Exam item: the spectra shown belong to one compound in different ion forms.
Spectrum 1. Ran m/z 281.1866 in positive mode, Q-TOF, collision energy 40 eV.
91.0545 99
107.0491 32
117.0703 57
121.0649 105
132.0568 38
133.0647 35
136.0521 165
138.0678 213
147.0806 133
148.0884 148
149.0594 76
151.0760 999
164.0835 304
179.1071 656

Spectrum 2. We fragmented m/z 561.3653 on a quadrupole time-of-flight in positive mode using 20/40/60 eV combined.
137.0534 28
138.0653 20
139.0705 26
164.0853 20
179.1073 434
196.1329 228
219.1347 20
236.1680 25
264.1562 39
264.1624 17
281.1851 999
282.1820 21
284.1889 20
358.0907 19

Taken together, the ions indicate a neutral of 280.1793 from 281.1866 as [M+H]+; 280.1790 from 561.3653 as [2M+H]+.
formula	C15H24N2O3
fragments	from the [2M+H]+ precursor, 281.1851 C15H25N2O3+; 196.1329 C11H18NO2+; 179.1073 C11H15O2+
smiles	COc1ccc(CC(C)NC(=O)C(C)(C)N)cc1OC
